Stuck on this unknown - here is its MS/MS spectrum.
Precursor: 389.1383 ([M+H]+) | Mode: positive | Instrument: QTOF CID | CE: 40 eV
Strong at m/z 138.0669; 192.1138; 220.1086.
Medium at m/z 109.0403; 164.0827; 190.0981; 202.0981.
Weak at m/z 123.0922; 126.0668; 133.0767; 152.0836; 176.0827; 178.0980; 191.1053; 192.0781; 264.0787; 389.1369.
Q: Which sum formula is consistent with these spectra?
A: C19H21ClN4O3
Q: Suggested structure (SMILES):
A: COc1ccnc(N2CCC(C(=O)N3CCOc4c(Cl)cccc43)CC2)n1
